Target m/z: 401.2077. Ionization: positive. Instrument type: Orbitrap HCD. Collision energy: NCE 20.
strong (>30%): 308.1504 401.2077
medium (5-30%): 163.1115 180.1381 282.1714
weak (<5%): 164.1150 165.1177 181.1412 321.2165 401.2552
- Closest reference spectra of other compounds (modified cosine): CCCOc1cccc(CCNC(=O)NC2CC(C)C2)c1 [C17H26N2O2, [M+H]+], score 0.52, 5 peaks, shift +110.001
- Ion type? [M+H]+
- Formula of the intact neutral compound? C23H24N6O
- Molecular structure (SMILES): O=C(Nc1ccccc1)N1CCC(Nc2nc(-c3cccnc3)nc3c2CCC3)C1
